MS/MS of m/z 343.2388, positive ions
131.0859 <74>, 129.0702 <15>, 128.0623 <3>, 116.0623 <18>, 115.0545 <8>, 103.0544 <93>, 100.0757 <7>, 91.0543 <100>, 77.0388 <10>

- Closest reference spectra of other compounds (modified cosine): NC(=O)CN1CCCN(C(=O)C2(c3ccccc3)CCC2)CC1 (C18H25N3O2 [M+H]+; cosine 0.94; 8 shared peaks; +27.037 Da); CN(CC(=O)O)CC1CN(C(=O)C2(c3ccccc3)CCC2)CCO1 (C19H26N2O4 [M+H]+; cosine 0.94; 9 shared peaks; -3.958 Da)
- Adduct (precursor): [M+H]+
- What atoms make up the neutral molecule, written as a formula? C21H30N2O2
- Exercise: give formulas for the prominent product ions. 131.0859 C10H11+; 129.0702 C10H9+; 116.0623 C9H8+; 103.0544 C8H7+; 91.0543 C7H7+
- Substructure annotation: amide, tertiary amine, benzene ring, piperidine, morpholine
- Give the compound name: 4-{[(3S)-1-(1-phenylcyclobutanecarbonyl)piperidin-3-yl]methyl}morpholine
- Structure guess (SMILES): O=C(N1CCCC(CN2CCOCC2)C1)C1(c2ccccc2)CCC1
- Instrument: Bruker timsTOF Pro 2
- Which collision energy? 60 eV
- Collision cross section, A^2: 178.4
